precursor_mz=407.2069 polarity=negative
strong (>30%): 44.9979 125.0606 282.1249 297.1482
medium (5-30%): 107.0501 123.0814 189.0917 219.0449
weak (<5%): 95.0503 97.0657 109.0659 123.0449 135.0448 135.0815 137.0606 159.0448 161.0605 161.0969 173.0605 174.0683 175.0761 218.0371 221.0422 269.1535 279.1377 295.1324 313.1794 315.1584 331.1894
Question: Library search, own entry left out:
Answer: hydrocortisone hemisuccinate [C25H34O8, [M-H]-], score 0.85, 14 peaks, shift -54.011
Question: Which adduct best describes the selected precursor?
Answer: [M+HCOO]-
Question: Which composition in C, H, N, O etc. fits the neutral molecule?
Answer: C21H30O5
Question: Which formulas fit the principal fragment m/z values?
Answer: 297.1482 C19H21O3-; 282.1249 C18H18O3-; 279.1377 C19H19O2-; 189.0917 C12H13O2-; 135.0815 C9H11O-; 125.0606 C7H9O2-; 123.0814 C8H11O-; 107.0501 C7H7O-
Question: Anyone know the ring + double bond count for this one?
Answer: 7
Question: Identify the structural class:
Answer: Lipids and lipid-like molecules > Steroids and steroid derivatives > Hydroxysteroids
Question: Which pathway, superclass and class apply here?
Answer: Terpenoids / Steroids
Question: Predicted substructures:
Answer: ketone, alcohol, steroid-type tetracycle
Question: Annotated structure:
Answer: CC12CCC(=O)C=C1CCC1C2C(O)CC2(C)C1CCC2(O)C(=O)CO
Question: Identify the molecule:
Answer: hydrocortisone
Question: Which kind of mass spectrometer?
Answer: Orbitrap ID-X
Question: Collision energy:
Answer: 60% (normalized)
